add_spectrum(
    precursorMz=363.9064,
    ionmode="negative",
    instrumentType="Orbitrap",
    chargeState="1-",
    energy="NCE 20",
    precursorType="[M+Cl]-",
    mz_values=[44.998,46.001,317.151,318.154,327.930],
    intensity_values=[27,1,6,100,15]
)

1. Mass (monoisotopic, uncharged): 328.9371
2. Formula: C11H8INOS
3. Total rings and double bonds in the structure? 8
